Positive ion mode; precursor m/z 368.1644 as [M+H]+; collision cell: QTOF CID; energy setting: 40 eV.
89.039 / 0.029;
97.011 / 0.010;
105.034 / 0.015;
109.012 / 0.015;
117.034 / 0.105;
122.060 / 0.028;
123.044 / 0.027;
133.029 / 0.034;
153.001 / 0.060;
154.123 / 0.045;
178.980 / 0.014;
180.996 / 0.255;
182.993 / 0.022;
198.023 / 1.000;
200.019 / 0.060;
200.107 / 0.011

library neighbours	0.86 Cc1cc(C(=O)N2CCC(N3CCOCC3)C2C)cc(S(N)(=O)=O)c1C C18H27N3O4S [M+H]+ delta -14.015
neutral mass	367.1566
candidate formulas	C17H25N3O4S (+1.5 ppm), C16H28Cl2FN3O (-6.1 ppm), C22H25NO2S (-9.5 ppm); 71 CHNOPSFCl formulas within 10 ppm
formula	C17H25N3O4S
fragments	198.023 C8H8NO3S+; 180.996 C8H5O3S+; 154.123 C9H16NO+; 153.001 C7H5O2S+; 117.034 C8H5O+
smiles	Cc1c(C(=O)N2CCC(N3CCOCC3)C2C)cccc1S(N)(=O)=O
